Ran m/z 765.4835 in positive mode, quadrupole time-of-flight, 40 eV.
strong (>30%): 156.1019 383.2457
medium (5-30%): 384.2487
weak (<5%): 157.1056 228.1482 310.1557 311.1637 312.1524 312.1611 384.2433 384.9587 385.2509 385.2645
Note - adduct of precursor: [2M+H]+
Neutral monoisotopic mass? 382.2369
Formula: C22H30N4O2
Which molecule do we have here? N,N-diethyl-4-oxo-4-[2-(4-phenyl-1H-imidazol-2-yl)piperidin-1-yl]butanamide
Structure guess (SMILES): CCN(CC)C(=O)CCC(=O)N1CCCCC1c1nc(-c2ccccc2)c[nH]1
